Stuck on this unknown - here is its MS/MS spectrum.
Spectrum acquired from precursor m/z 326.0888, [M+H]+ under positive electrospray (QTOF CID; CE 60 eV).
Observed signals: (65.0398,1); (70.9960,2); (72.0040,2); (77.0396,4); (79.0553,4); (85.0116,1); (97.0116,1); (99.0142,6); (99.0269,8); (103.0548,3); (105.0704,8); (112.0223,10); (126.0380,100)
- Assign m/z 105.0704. C8H9+
- Which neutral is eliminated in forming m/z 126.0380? C9H12O3S
- Which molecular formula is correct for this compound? C15H19NO3S2
- What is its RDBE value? 7
- functional_groups: methoxy; benzene ring; thiazole
- Identify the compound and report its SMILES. c1nc(C)c(CCS(=O)(=O)Cc2cc(C)ccc2OC)s1
- Compound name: 5-{2-[(2-methoxy-5-methylphenyl)methanesulfonyl]ethyl}-4-methyl-1,3-thiazole
